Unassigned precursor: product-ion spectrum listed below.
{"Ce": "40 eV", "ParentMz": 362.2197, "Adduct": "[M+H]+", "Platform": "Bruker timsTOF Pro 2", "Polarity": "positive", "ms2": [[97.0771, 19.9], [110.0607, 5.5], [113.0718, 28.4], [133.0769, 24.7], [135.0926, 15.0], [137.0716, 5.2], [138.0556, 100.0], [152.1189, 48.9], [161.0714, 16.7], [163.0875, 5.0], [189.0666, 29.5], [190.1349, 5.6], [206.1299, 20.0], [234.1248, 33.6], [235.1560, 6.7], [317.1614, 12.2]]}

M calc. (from [M+H]+): 362.2197 - 1.0073 = 361.2124 Da
Even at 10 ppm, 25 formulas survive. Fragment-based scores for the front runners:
C18H27N5O3 +2.9 ppm, 100%
C12H28N9O2P +5.7 ppm, 91%
C13H25F2N9O -7.2 ppm, 92%
C16H26F3N5O +9.6 ppm, 96%
Top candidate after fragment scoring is C18H27N5O3 at +2.9 ppm with RDBE 8.
What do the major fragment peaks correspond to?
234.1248 C12H16N3O2+, loss of C6H12N2O
206.1299 C11H16N3O+, loss of C7H12N2O2
189.0666 C10H9N2O2+, loss of C8H19N3O
161.0714 C9H9N2O+, loss of C9H19N3O2
152.1189 C8H14N3+, loss of C10H14N2O3
138.0556 C7H8NO2+, loss of C11H20N4O
133.0769 C8H9N2+, loss of C10H19N3O3
113.0718 C5H9N2O+, loss of C13H19N3O2
97.0771 C5H9N2+, loss of C13H19N3O3
Substructure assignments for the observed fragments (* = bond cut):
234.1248 *C(=O)C1CC(=O)N(CC)C1c1nccn1CC
206.1299 *C1CC(=O)N(CC)C1c1nccn1CC
152.1189 *C(c1nccn1CC)N(*)CC
138.0556 *C(=O)C1CC(=O)N(CC)C1*
All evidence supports C18H27N5O3 with the connectivity CCN1C(=O)CC(C(=O)N2CCN(C(C)=O)CC2)C1c1nccn1CC.
